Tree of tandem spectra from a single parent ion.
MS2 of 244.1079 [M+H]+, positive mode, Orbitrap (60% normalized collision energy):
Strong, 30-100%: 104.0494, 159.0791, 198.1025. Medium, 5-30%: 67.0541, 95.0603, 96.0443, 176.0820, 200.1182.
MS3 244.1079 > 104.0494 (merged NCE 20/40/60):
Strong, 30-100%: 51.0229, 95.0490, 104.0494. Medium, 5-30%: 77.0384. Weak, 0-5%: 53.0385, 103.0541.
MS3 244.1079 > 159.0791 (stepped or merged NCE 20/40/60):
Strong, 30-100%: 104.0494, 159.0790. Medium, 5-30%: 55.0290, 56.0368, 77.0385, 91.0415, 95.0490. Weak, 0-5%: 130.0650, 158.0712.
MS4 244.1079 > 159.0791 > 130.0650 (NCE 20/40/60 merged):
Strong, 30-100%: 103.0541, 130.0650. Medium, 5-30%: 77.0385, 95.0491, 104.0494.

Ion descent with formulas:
C13H14N3O2+ -(C4H5O2)-> C9H9N3+ -(HN2)-> C9H8N+
formula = C13H13N3O2
smiles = O=C(O)C1CCc2nnc(-c3ccccc3)n2C1
